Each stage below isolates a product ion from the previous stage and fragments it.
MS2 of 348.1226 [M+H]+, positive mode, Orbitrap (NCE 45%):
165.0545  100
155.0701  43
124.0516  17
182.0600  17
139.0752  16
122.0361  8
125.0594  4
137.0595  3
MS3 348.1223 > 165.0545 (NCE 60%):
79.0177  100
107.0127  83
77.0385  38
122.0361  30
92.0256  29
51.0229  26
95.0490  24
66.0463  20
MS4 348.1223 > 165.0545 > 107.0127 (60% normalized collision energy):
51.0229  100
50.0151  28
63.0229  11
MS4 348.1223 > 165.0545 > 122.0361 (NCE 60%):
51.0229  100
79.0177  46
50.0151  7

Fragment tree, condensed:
C21H18NO4+ -(C12H9NO)-> C9H9O3+ -(C3H6O)-> C6H3O2+
C21H18NO4+ -(C12H9NO)-> C9H9O3+ -(C2H3O)-> C7H6O2+
FORMULA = C21H17NO4
NAME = N-dibenzofuran-3-yl-3,5-dimethoxybenzamide
SMILES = COc1cc(OC)cc(C(=O)Nc2ccc3c(c2)oc2ccccc23)c1
